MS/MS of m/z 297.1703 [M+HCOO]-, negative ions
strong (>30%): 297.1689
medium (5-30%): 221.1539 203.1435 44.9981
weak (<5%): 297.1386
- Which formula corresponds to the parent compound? C15H24O3
- Give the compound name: 2alpha,11-dihydroxy-6-oxodrim-7-ene
- Compound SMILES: C(O)C1C(C)=CC(=O)C2C(C)(C)CC(O)CC12C
- Which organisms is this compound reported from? Aspergillus ustus
- Instrument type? Orbitrap ID-X
- Which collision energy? 20% (normalized)
